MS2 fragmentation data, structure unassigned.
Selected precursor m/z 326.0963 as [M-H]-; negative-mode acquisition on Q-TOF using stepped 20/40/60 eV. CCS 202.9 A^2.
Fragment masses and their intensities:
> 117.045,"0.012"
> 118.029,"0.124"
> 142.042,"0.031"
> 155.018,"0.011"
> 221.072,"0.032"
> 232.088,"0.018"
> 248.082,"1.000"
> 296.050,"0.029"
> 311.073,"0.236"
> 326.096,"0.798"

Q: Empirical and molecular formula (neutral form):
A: C17H17N3O2S
Q: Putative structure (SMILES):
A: CC(Nc1ncnc2ccccc12)c1ccc(S(C)(=O)=O)cc1
